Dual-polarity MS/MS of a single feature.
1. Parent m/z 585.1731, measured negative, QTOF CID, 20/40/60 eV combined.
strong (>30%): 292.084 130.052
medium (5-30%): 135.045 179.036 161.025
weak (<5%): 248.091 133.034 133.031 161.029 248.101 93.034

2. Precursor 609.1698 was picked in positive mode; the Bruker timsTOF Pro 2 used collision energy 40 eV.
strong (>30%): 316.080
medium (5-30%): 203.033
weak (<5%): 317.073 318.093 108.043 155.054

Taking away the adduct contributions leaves 293.0902 from 585.1731 as [2M-H]-, 293.0903 from 609.1698 as [2M+Na]+.
1. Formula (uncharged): C14H15NO6
2. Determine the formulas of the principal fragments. from the [2M+Na]+ precursor, 316.080 C14H15NNaO6+
3. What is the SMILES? O=C(O)C1COCCN1C(=O)Cc1ccc2c(c1)OCO2
